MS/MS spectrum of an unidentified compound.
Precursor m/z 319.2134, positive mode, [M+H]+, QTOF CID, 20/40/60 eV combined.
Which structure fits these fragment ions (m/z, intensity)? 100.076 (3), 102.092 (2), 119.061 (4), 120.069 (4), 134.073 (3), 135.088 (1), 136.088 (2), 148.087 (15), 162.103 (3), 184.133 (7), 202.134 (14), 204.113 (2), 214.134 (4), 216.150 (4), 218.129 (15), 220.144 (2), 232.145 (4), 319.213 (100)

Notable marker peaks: 100.076 = methylene-morpholinium
Elemental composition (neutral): C17H26N4O2
Library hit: 1-(2-cyclopropylpyrimidin-4-yl)-4-[(morpholin-4-yl)methyl]piperidin-4-ol
Candidate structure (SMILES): OC1(CN2CCOCC2)CCN(c2ccnc(C3CC3)n2)CC1
